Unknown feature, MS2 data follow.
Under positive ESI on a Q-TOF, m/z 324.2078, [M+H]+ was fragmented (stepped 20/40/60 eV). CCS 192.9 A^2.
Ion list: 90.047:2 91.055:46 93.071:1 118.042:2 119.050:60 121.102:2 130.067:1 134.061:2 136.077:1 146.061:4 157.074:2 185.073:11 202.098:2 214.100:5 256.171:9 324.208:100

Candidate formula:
C20H25N3O
Resolved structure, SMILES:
CC(C)C1N(C(=O)c2cccc(Cn3ccnc3)c2)CC12CCC2
What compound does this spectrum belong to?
2-{3-[(1H-imidazol-1-yl)methyl]benzoyl}-1-(propan-2-yl)-2-azaspiro[3.3]heptane
